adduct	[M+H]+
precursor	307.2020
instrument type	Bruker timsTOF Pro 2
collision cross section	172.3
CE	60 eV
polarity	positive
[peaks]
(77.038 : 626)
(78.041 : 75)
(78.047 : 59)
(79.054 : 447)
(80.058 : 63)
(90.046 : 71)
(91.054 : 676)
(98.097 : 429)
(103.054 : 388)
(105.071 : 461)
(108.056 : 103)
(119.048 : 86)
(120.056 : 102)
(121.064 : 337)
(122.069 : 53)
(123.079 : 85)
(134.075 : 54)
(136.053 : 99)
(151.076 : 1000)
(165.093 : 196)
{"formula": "C17H26N2O3", "smiles": "O=C(CCc1cc(OC)cc(OC)c1)N1CCC(N)CC1C"}
